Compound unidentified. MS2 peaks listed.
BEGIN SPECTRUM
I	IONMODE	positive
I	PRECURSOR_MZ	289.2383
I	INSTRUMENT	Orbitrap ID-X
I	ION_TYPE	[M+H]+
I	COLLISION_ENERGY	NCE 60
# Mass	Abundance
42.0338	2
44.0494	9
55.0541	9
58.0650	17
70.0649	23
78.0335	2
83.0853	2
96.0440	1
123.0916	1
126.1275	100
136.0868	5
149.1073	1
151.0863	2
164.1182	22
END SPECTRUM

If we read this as [M+H]+, the neutral should be 289.2383 - 1.0073 = 288.2310 Da.
Searched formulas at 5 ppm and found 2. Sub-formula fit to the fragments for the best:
C17H28N4 -1.3 ppm, 99%
C16H32O4 +3.3 ppm, 6%
Unlike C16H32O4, C17H28N4 can explain m/z 126.1275, namely as C8H16N+.
C17H28N4 is favoured by the fragmentation data (-1.3 ppm; RDBE 6).
Fragment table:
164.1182 C9H14N3+, loss of C8H15N
126.1275 C8H16N+, loss of C9H13N3
70.0649 C4H8N+, loss of C13H21N3
58.0650 C3H8N+, loss of C14H21N3
55.0541 C4H7+, loss of C13H22N4
Fragment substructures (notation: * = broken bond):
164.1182 *Nc1nc(C)nc2c1CCCC2
126.1275 *C(C)C1CCN(C)CC1
55.0541 *CCCC*
Here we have 2-methyl-N-[1-(1-methylpiperidin-4-yl)ethyl]-5,6,7,8-tetrahydroquinazolin-4-amine, C17H28N4, whose SMILES is Cc1nc2c(c(NC(C)C3CCN(C)CC3)n1)CCCC2.
Note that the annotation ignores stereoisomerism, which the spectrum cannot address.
